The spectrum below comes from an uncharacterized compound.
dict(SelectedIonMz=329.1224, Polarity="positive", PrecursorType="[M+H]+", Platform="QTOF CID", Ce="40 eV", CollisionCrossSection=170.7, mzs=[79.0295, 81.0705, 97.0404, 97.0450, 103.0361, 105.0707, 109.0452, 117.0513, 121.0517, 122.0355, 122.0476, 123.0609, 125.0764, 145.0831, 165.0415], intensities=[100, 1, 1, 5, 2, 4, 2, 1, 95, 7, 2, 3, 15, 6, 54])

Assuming [M+H]+, what neutral mass results? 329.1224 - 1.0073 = 328.1151 Da.
61 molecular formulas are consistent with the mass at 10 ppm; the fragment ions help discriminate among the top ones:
C14H15F3N4O2 +1.3 ppm, 100%
C11H16F4N4O3 -2.2 ppm, 100%
C12H20F3N2O3P -3.8 ppm, 100%
C10H22FN4O3PS +5.2 ppm, 100%
C14H18F2N4OS -5.5 ppm, 100%
The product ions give C14H15F3N4O2 and C11H16F4N4O3 the same support; formula: C14H15F3N4O2 (+1.3 ppm, RDBE 8).
So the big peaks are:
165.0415 C6H5N4O2+, loss of C8H11F3
145.0831 C8H11F2+, loss of C6H5FN4O2
125.0764 C8H10F+, loss of C6H6F2N4O2
123.0609 C8H8F+, loss of C6H8F2N4O2
97.0450 C6H6F+, loss of C8H10F2N4O2
79.0295 C4H3N2+, loss of C10H13F3N2O2
Q: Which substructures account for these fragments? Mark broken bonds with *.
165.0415 *n1c(-c2ncccn2)noc1=O
79.0295 *c1ncccn1
Pretty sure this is O=c1onc(-c2ncccn2)n1CC1CCC(C(F)(F)F)CC1 - formula checks out as C14H15F3N4O2.
